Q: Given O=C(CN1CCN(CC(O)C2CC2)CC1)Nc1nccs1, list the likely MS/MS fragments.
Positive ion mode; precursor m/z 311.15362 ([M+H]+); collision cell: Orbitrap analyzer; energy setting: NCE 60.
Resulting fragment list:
high (above 30% of base peak): 58.06502 [C3H8N+],70.06497 [C4H8N+],97.07591 [C5H9N2+],98.08374 [C5H10N2+],183.14932 [C10H19N2O+]
mid (5-30%): 42.03381 [C2H4N+],55.05415 [C4H7+],56.04937 [C3H6N+],67.05406 [C5H7+],72.08059 [C4H10N+],82.06498 [C5H8N+],85.05205 [C4H7NO+],94.06506 [C6H8N+],101.01673 [C3H5N2S+],108.08066 [C7H10N+],110.09637 [C7H12N+],111.09158 [C6H11N2+],122.09638 [C8H12N+],126.09132 [C7H12NO+],165.13883 [C10H17N2+]
